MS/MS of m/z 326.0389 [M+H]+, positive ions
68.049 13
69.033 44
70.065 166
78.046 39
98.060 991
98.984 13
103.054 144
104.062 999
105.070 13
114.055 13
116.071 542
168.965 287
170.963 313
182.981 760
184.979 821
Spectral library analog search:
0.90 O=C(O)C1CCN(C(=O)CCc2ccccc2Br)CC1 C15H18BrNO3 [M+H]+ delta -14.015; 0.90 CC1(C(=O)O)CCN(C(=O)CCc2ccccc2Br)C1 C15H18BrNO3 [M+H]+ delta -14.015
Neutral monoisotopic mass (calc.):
325.0314
Q: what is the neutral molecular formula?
C14H16BrNO3
Which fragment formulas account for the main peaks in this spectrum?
182.981 C8H8Br+, 168.965 C7H6Br+, 116.071 C5H10NO2+, 104.062 C8H8+, 98.060 C5H8NO+
Diagnostic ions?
70.065 = pyrrolinium (proline/pyrrolidine immonium)
Compute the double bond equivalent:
7
Structure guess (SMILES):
O=C(O)C1CCN(C(=O)CCc2ccccc2Br)C1
Any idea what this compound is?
1-[3-(2-bromophenyl)propanoyl]pyrrolidine-3-carboxylic acid
Instrument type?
Bruker timsTOF Pro 2
CE:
40 eV
CCS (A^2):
161.5
